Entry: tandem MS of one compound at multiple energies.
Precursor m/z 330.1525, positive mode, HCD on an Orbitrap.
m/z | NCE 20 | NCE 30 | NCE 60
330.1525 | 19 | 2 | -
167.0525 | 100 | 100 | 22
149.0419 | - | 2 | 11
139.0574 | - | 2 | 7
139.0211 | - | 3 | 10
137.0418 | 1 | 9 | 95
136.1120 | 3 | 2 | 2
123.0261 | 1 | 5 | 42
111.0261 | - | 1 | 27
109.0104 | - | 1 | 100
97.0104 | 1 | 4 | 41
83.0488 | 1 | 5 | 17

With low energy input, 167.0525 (C9H11OS+) is the prominent product ion; with high energy input, 109.0104 (C6H5S+) is.
How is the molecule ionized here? [M+H]+. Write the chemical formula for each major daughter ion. 167.0525 C9H11OS+; 149.0419 C9H9S+; 137.0418 C8H9S+; 123.0261 C7H7S+; 111.0261 C6H7S+; 109.0104 C6H5S+; 97.0104 C5H5S+; 83.0488 C5H7O+. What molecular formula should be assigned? C19H23NO2S. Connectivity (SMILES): O=C(Nc1c(C)cc(C)cc1C)C1(c2cccs2)CCOCC1.
